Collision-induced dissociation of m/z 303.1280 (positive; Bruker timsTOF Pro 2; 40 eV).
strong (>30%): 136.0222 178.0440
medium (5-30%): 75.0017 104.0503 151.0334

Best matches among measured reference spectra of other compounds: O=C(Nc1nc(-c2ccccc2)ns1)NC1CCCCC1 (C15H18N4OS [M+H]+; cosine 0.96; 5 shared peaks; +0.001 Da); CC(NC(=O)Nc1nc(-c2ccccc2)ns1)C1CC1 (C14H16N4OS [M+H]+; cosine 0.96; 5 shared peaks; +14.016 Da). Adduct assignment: [M+H]+. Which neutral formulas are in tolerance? C15H18N4OS (+2.0 ppm), C13H23N2O2PS (-3.5 ppm), C14H23ClN2OS (-4.1 ppm), C11H20F2O7 (+10.0 ppm); 40 CHNOPSFCl formulas within 10 ppm. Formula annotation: C15H18N4OS. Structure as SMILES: CC1CCCC1NC(=O)Nc1nc(-c2ccccc2)ns1.
